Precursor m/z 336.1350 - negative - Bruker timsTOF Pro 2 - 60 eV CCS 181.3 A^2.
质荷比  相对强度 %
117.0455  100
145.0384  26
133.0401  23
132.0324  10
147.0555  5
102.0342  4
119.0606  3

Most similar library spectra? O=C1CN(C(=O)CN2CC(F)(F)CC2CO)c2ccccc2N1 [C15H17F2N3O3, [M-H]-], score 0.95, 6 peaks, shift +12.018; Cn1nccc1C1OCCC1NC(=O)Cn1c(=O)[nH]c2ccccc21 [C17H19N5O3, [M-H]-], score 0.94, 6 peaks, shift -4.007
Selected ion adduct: [M-H]-
Candidate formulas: C19H19N3O3 (-1.1 ppm), C9H22F3N5O3S (+8.1 ppm), C13H25FN3O2PS (+10.0 ppm); 51 CHNOPSFCl formulas within 10 ppm
Which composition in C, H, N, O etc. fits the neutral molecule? C19H19N3O3
Precursor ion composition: C19H18N3O3-
Annotation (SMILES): CC(Nc1ccc2c(c1)COC2)C(=O)N1CC(=O)Nc2ccccc21
